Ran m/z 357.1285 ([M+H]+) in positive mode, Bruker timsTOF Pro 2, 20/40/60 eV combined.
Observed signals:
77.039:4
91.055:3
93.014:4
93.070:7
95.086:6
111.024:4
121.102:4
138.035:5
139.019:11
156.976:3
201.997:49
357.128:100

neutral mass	356.1206
precursor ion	C16H22FN2O4S+
fragments	201.997 C7H5FNO3S+; 95.086 C7H11+; 93.070 C7H9+
formula	C16H21FN2O4S
rdbe	7
groups	amide, sulfonamide, benzene ring, pyrrolidine, aryl fluoride
name	2-fluoro-4-{1-methyl-8-oxa-2-azaspiro[4.5]decane-2-carbonyl}benzene-1-sulfonamide
smiles	CC1N(C(=O)c2ccc(S(N)(=O)=O)c(F)c2)CCC12CCOCC2
